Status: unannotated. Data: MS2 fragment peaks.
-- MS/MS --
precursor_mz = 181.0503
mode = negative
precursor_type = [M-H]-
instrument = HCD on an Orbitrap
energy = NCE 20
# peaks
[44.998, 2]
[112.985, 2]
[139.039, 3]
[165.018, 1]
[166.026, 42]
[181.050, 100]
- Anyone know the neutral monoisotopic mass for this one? 182.0579
- Deduce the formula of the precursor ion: C9H9O4-
- Fragment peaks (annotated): 166.026 C8H6O4-
- Formula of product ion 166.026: C8H6O4-
- Neutral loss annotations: CH3 (a methyl radical) to 166.026
- Chemical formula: C9H10O4
- How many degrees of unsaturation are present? 5
- Which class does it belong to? Organic oxygen compounds / Organooxygen compounds
- Natural-product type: Polyketides / Phloroglucinols
- Detected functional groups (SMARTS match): ketone; phenol; methoxy; benzene ring
- Which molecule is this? 1-(2,4-Dihydroxy-6-methoxyphenyl)ethan-1-one
- Deduced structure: COc1cc(O)cc(O)c1C(C)=O
- Exam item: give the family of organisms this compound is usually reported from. Asteraceae
